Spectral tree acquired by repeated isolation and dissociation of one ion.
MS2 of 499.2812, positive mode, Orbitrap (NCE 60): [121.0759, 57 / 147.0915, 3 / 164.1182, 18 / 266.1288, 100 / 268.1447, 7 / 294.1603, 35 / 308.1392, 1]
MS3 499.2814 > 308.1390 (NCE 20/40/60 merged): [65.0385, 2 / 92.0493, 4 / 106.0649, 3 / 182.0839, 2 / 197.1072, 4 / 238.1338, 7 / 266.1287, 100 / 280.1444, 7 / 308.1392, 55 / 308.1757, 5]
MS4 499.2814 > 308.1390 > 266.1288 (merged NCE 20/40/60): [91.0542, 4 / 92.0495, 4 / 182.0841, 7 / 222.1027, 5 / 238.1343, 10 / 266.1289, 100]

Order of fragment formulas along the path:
C29H35N6O2+ -(C11H17N3)-> C18H18N3O2+ -(C2H2O)-> C16H16N3O+
Adduct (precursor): [M+H]+. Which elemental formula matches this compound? C29H34N6O2. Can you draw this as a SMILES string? CCOc1nc2c(c(C)nn2-c2cccc(C)c2)c(C)c1CCC(=O)N1CCN(c2ccccn2)CC1.
